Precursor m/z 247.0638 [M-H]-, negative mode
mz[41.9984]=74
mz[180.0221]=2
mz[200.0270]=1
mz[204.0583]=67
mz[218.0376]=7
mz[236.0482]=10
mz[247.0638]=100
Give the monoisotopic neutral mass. 248.0716
Which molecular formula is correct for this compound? C13H13ClN2O
Mass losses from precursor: CHNO (isocyanic acid) to 204.0583
What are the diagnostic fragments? 41.9984 = cyanate
Which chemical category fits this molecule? Indoles and derivatives / Carbazoles
Give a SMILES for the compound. NC(=O)C1CCCc2c1[nH]c1ccc(Cl)cc21
Instrument: Orbitrap ID-X
Which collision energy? NCE 20
